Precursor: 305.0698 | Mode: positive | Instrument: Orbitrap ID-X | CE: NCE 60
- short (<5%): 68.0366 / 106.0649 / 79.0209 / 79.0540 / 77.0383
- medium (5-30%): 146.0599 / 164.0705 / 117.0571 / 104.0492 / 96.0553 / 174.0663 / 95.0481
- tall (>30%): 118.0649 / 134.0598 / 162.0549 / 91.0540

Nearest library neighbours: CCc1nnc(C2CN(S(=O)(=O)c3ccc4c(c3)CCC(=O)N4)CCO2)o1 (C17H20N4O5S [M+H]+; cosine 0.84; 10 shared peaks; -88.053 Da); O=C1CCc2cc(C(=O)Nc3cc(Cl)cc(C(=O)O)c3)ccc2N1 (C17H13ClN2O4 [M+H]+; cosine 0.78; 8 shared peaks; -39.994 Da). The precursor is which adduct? [M+H]+. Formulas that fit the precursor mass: C12H14ClFN2O4 (-0.3 ppm), C11H14F2N4S2 (-0.9 ppm), C9H17FO8S (-1.0 ppm), C13H12N4O3S (-1.6 ppm), C13H18ClO4P (-2.0 ppm); 31 CHNOPSFCl formulas within 5 ppm. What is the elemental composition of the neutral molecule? C13H12N4O3S. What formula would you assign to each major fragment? 146.0599 C9H8NO+; 134.0598 C8H8NO+; 118.0649 C8H8N+; 117.0571 C8H7N+; 106.0649 C7H8N+; 104.0492 C7H6N+; 96.0553 C4H6N3+; 91.0540 C7H7+. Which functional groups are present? lactam, sulfonamide, benzene ring. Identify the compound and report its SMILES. O=C1CCc2cc(S(=O)(=O)Nc3cccnn3)ccc2N1.
